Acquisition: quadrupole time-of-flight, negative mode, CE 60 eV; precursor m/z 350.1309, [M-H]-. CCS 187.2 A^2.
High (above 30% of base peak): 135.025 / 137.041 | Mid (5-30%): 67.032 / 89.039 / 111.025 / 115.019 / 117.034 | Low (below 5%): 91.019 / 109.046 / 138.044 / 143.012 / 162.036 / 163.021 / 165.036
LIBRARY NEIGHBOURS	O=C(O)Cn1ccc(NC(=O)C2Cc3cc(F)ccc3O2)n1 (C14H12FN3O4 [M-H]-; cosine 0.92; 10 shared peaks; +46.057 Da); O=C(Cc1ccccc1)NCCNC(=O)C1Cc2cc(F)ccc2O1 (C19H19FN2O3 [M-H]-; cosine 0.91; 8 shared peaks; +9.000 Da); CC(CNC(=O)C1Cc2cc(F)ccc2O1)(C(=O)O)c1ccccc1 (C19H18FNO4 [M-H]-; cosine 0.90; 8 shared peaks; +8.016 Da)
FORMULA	C20H18FN3O2
GROUPS	amide, benzene ring, pyrazole, aryl fluoride
SMILES	O=C(NCc1cccc(Cn2cccn2)c1)C1Cc2cc(F)ccc2O1
